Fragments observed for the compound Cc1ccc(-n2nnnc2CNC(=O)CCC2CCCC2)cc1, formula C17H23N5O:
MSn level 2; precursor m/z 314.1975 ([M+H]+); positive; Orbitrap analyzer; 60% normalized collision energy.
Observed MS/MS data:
55.0539 = 52
79.0538 = 100
81.0695 = 18
91.0539 = 14
107.0852 = 21
133.0757 = 56
145.0758 = 39
161.0820 = 99
